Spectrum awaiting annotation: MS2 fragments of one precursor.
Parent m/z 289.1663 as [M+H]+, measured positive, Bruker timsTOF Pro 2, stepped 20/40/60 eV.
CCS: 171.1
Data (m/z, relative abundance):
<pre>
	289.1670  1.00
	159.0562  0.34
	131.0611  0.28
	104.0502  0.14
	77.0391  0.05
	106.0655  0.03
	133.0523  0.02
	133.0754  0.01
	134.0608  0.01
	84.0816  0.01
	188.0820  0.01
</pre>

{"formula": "C15H20N4O2", "smiles": "Cc1c(C(=O)N(CC(N)=O)CC(C)C)ccc2cncn12"}
